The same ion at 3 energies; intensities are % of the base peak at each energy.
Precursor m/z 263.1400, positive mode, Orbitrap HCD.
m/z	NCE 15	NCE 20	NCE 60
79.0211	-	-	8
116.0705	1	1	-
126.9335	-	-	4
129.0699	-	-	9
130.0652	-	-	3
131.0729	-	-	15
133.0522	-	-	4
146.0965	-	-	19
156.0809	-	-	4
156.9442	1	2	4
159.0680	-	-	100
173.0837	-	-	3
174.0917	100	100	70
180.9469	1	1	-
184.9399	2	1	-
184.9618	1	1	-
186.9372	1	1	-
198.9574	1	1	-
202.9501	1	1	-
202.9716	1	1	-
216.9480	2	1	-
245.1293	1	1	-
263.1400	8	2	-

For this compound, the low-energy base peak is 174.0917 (C11H12NO+) and the high-energy base peak is 159.0680 (C10H9NO+).
Q: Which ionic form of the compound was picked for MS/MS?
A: [M+H]+
Q: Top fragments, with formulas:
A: 174.0917 C11H12NO+, 159.0680 C10H9NO+, 146.0965 C10H12N+, 131.0729 C9H9N+
Q: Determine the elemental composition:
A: C14H18N2O3
Q: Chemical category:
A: Organoheterocyclic compounds > Indoles and derivatives > Tryptamines and derivatives
Q: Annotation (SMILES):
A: COCC(=O)NCCc1c(C)[nH]c2ccc(O)cc12
Q: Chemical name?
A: SPR inhibitor 3
